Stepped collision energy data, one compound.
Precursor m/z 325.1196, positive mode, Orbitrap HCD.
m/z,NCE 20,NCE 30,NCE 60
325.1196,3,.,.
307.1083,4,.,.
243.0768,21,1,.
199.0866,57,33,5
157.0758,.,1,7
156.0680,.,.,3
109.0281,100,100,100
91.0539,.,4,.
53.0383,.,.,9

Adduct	[M+H]+
Formula	C18H16N2O4
Smiles	Cc1ccc(C(=O)Nc2ccccc2NC(=O)c2ccc(C)o2)o1
